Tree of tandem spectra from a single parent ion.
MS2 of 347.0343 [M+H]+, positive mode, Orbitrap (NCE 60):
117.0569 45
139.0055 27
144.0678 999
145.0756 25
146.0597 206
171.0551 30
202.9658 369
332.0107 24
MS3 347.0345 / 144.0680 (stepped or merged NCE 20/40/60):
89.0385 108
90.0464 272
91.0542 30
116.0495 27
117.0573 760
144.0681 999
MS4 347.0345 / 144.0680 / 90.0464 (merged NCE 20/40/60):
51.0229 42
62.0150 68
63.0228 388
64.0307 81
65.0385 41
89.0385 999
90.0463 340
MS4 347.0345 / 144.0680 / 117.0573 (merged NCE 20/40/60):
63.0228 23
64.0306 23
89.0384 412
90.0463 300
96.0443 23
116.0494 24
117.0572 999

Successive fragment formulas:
C17H13Cl2N2O2+, minus C8H5Cl2O2 gives C9H8N2+, minus C2H2N2 gives C7H6+
C17H13Cl2N2O2+, minus C8H5Cl2O2 gives C9H8N2+, minus CHN gives C8H7N+
Elemental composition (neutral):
C17H12Cl2N2O2
What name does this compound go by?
3,5-dichloro-4-methoxy-N-(5-quinolinyl)benzamide
Structure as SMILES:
COc1c(Cl)cc(C(=O)Nc2cccc3ncccc23)cc1Cl
